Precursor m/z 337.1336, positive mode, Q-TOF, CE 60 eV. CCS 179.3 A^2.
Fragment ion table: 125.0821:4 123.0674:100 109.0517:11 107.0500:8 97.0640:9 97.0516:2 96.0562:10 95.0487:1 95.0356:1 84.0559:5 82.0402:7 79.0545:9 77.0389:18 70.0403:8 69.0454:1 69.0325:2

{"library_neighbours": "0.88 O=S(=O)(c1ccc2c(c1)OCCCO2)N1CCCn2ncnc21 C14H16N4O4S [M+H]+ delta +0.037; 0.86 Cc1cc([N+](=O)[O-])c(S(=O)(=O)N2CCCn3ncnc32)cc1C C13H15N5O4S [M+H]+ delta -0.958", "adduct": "[M+H]+", "candidate_formulas": "C15H20N4O3S (+2.1 ppm), C13H25N2O4PS (-2.8 ppm), C18H16F4N2 (+4.1 ppm), C15H20F4N2S (-6.0 ppm), C13H19F3N4OS (+9.4 ppm); 65 CHNOPSFCl formulas within 10 ppm", "formula": "C15H20N4O3S", "diagnostic_ions": "77.0389 = phenyl", "rdbe": "8", "smiles": "Cc1cc(S(=O)(=O)N2CCCn3ncnc32)ccc1OC(C)C", "name": "4-[3-methyl-4-(propan-2-yloxy)benzenesulfonyl]-4H,5H,6H,7H-[1,2,4]triazolo[1,5-a]pyrimidine"}
